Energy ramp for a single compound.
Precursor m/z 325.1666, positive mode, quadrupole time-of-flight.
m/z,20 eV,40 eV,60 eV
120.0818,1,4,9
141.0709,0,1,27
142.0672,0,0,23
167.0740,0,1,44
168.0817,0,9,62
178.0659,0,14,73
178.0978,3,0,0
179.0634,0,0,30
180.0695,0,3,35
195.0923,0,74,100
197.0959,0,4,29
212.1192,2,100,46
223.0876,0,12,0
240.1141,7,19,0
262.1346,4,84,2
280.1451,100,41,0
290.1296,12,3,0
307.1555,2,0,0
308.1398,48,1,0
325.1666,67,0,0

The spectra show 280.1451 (C17H18N3O+) as the strongest signal at low energy, with 195.0923 (C13H11N2+) taking its place at high energy.
ADDUCT	[M+H]+
FRAGMENTS	308.1398 C18H18N3O2+; 290.1296 C18H16N3O+; 280.1451 C17H18N3O+; 262.1346 C17H16N3+; 240.1141 C14H14N3O+; 223.0876 C14H11N2O+; 212.1192 C13H14N3+; 195.0923 C13H11N2+
FORMULA	C18H20N4O2
NAME	N-{5-[2-amino-2-(2-methylphenyl)acetamido]pyridin-2-yl}cyclopropanecarboxamide
SMILES	C(=O)(Nc1ccc(NC(=O)C2CC2)nc1)C(N)c1ccccc1C
